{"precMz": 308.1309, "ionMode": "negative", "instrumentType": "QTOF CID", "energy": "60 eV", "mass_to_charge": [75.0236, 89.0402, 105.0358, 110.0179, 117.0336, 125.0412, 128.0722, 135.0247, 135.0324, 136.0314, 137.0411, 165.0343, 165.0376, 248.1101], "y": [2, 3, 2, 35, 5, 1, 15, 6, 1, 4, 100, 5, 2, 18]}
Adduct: [M-H]-
Neutral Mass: 309.1376
Precursor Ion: C16H19FNO4-
Fragments: 248.1101 C14H15FNO2-, 137.0411 C8H6FO-, 135.0247 C8H4FO-, 128.0722 C6H10NO2-, 110.0179 C6H3FO-
Formula: C16H20FNO4
Rdbe: 7
Groups: carboxylic acid; amide; methoxy; benzene ring; piperidine; aryl fluoride
Smiles: COc1ccc(CCC(=O)N2CCC(C(=O)O)CC2)cc1F
Name: 1-[3-(3-fluoro-4-methoxyphenyl)propanoyl]piperidine-4-carboxylic acid
